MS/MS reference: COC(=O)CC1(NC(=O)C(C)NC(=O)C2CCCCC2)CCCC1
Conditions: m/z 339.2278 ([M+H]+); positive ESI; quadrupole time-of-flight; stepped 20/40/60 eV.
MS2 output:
| m/z | rel. int. | ion |
|---|---|---|
| 79.0551 | 46 | C6H7+ |
| 81.0709 | 214 | C6H9+ |
| 83.0865 | 339 | C6H11+ |
| 84.0833 | 74 |  |
| 99.0811 | 24 | C6H11O+ |
| 109.0653 | 162 | C7H9O+ |
| 111.0809 | 50 | C7H11O+ |
| 141.0917 | 350 | C8H13O2+ |
| 154.1233 | 186 | C9H16NO+ |
| 158.1183 | 999 | C8H16NO2+ |
| 181.1341 | 67 | C10H17N2O+ |
| 182.1183 | 299 | C10H16NO2+ |
| 229.1558 | 31 | C11H21N2O3+ |
| 307.2020 | 98 | C17H27N2O3+ |
| 339.2279 | 25 | C18H31N2O4+ |
Ion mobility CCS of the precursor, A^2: 186.9
